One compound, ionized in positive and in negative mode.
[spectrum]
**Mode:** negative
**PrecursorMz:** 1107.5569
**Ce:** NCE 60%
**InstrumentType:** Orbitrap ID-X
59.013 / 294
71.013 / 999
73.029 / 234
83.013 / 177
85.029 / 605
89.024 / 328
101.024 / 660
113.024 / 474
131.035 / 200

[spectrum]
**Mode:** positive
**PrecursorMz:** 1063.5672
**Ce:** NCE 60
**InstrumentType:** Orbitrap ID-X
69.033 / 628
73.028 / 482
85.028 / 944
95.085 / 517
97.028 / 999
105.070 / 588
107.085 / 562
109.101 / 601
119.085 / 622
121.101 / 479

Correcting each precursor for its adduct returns 1062.5587 from 1107.5569 as [M+HCOO]-, 1062.5599 from 1063.5672 as [M+H]+.
FORMULA	C52H86O22
FRAGMENTS	from the [M+H]+ precursor, 97.028 C5H5O2+; 85.028 C4H5O2+; 73.028 C3H5O2+; 69.033 C4H5O+
CLASS	Prenol lipids / Triterpenoids
SMILES	CC1(C)CCC23COC4(CCC5C6(C)CCC(OC7OCC(OC8OC(CO)C(O)C(O)C8OC8OCC(O)C(O)C8O)C(O)C7OC7OC(CO)C(O)C(O)C7O)C(C)(CO)C6CCC5(C)C4(C)CC2O)C3C1
NAME	desglucoanagalloside B
